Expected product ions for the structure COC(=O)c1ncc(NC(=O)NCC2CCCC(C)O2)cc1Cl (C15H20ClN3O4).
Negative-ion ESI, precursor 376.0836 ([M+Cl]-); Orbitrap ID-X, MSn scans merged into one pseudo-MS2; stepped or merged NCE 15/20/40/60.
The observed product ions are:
mz: [63.011,89.014,90.022,125.999,141.994,149.036,169.989,185.012,340.107,376.083]
ab: [3,4,6,6,2,11,2,41,100,6]
